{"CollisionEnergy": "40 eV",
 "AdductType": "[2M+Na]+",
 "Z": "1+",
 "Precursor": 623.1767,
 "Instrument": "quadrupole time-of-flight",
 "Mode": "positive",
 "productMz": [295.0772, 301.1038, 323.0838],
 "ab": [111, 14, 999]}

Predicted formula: C11H11F3N6O
